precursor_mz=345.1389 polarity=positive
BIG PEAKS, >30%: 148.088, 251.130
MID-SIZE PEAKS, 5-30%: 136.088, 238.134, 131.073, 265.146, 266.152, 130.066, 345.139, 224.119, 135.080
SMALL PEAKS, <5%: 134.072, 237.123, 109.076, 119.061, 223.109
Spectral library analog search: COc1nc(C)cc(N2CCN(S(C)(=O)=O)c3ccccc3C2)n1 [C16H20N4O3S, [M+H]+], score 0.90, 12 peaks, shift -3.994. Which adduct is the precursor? [M+H]+. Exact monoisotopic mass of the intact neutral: 344.1307. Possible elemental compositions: C25H16N2 (+0.8 ppm), C17H20N4O2S (+2.7 ppm), C9H24N6O4S2 (+4.6 ppm), C12H26FN2O4PS (-5.4 ppm), C12H25ClN2O7 (-9.9 ppm); 73 CHNOPSFCl formulas within 10 ppm. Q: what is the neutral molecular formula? C17H20N4O2S. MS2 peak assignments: 251.130 C15H15N4+, 148.088 C8H10N3+, 136.088 C7H10N3+. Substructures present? aniline nitrogen; sulfonamide; benzene ring; pyrimidine. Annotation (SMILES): CS(=O)(=O)N1CCN(c2ccnc(C3CC3)n2)Cc2ccccc21. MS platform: Bruker timsTOF Pro 2. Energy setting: 40 eV. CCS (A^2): 172.6.
